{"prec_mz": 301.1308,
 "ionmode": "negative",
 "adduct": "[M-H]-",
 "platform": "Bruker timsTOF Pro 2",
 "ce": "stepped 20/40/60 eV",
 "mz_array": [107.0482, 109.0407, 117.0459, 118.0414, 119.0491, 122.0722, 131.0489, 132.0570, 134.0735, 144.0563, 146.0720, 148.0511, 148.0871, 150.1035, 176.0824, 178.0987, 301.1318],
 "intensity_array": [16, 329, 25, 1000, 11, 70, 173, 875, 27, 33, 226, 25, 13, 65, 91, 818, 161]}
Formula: C15H18N4O3
Smiles: C1COCCN1c1ncccc1NC(=O)NCc1ccoc1
